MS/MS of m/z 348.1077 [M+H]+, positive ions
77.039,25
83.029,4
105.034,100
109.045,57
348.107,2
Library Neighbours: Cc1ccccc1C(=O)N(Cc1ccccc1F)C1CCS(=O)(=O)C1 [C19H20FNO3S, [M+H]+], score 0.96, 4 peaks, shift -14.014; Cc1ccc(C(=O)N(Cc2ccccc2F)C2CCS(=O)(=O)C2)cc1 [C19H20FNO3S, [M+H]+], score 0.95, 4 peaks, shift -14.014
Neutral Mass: 347.0991
Candidate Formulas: C18H21NO2S2 (-2.7 ppm), C12H20F3NO5S (-2.9 ppm), C18H18FNO3S (+3.7 ppm), C11H15F2N7O2S (+8.1 ppm); 79 CHNOPSFCl formulas within 10 ppm
Formula: C18H18FNO3S
Diagnostic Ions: 109.045 = fluorobenzyl, 105.034 = benzoyl, 77.039 = phenyl
Rdbe: 10
Smiles: O=C(c1ccccc1)N(Cc1ccccc1F)C1CCS(=O)(=O)C1
Name: N-(1,1-dioxo-1lambda6-thiolan-3-yl)-N-[(2-fluorophenyl)methyl]benzamide
Instrument: Bruker timsTOF Pro 2
Collision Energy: stepped 20/40/60 eV
